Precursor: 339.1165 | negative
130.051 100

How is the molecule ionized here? [M-H]-. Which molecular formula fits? C16H18F2N2O4. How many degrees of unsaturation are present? 8. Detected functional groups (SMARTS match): carboxylic acid; urea; benzene ring; morpholine; aryl fluoride. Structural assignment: O=C(O)C1CN(C(=O)NC2CC(c3cc(F)cc(F)c3)C2)CCO1. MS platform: Bruker timsTOF Pro 2. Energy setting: 40 eV. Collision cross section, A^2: 176.6.
